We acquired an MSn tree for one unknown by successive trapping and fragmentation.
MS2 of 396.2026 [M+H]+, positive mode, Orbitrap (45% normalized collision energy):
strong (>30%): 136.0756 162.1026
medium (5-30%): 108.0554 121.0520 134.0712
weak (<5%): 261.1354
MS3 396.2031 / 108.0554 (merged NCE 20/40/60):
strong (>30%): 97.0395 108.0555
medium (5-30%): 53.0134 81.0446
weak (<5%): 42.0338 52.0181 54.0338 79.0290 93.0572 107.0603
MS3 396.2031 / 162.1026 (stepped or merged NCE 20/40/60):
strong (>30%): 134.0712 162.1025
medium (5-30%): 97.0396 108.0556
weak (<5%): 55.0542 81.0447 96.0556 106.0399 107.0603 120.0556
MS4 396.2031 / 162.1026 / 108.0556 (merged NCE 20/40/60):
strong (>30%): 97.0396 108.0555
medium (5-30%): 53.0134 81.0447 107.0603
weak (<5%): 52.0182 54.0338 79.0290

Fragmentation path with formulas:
C21H26N5O3+, minus C16H20N2O3 gives C5H6N3+
C21H26N5O3+, minus C12H14N2O3 gives C9H12N3+, minus C4H6 gives C5H6N3+
Q: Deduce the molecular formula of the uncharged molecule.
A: C21H25N5O3
Q: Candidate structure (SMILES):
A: COc1ccccc1N1CC(C(=O)NC2CCCN(c3ncccn3)C2)CC1=O
